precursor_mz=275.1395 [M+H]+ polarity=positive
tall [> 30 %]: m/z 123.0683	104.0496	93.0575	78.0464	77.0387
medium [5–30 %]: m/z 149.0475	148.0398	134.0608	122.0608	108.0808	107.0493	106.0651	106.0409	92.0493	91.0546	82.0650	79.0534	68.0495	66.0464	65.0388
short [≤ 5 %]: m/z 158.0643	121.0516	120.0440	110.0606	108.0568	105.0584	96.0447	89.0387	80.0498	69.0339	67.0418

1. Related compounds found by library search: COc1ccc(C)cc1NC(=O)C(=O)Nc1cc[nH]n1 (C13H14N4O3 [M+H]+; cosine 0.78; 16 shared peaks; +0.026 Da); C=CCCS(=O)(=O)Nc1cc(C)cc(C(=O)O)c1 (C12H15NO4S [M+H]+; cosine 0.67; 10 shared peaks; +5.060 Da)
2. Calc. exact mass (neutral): 274.1317
3. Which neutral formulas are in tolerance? C7H20ClFN6O2 (+0.7 ppm), C15H18N2O3 (+1.8 ppm), C13H20F2N2S (+2.5 ppm), C9H19N6O2P (+5.5 ppm); 18 CHNOPSFCl formulas within 10 ppm
4. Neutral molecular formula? C15H18N2O3
5. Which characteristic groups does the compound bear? amide; methoxy; benzene ring
6. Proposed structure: COc1ccc(C)cc1NC(=O)Cc1c(C)noc1C
7. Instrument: Bruker timsTOF Pro 2
8. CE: 60 eV
9. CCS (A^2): 170.9
